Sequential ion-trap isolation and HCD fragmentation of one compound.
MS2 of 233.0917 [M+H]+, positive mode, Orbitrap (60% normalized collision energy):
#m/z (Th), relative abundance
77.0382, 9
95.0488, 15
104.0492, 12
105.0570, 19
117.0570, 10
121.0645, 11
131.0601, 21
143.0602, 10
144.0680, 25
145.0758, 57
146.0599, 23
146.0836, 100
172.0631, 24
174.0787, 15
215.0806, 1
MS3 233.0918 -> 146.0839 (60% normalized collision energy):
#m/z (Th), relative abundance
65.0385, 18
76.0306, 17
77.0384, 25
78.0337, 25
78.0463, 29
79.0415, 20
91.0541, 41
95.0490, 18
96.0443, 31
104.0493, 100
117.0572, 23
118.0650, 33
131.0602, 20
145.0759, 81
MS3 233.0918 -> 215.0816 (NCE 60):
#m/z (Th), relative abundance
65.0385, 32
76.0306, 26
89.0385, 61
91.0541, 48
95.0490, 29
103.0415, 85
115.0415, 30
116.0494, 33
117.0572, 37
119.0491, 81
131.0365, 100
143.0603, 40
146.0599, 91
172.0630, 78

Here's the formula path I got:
C12H13N2O3+ -(C3H3O3)-> C9H10N2+
C12H13N2O3+ -(H2O)-> C12H11N2O2+
FORMULA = C12H12N2O3
SMILES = COc1ccc(-n2nc(C(=O)O)cc2C)cc1
